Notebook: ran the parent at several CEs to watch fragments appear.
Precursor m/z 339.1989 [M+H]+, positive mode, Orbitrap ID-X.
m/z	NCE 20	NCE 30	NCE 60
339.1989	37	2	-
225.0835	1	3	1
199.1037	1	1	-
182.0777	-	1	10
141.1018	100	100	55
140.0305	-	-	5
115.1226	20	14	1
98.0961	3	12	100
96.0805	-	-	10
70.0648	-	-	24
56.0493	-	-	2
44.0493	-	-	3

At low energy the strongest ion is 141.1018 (C7H13N2O+), but at high energy 98.0961 (C6H12N+) outgrows it.
Question: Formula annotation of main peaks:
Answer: 182.0777 C10H10F2N+, 141.1018 C7H13N2O+, 115.1226 C6H15N2+, 98.0961 C6H12N+, 70.0648 C4H8N+
Question: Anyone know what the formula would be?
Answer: C17H24F2N4O
Question: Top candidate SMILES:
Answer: CN1CCCC1CNC(=O)NC1CCN(c2ccc(F)cc2F)C1
